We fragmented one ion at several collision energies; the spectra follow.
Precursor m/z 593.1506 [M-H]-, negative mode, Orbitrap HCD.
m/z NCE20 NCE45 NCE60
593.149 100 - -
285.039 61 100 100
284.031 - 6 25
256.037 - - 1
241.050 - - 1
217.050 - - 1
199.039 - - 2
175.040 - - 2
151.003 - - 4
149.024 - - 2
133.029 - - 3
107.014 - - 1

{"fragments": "284.031 C15H8O6-", "formula": "C27H30O15", "smiles": "CC1OC(OCC2OC(Oc3cc(O)c4c(=O)cc(-c5ccc(O)c(O)c5)oc4c3)C(O)C(O)C2O)C(O)C(O)C1O", "name": "Luteolin 7-rutinoside"}
